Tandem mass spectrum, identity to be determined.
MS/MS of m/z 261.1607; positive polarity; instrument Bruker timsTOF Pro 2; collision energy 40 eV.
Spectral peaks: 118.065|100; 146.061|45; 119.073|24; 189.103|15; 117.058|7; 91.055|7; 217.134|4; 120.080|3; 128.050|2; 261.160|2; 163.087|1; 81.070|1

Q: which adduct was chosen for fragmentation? [M+H]+
Identify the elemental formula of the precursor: C15H21N2O2+
Exercise: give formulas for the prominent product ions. 146.061 C9H8NO+, 119.073 C8H9N+, 118.065 C8H8N+
Formula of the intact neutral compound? C15H20N2O2
Groups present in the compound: amide; alcohol; pyridine
Candidate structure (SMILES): CC1(C)C(O)CC1NC(=O)C1CC1c1cccnc1
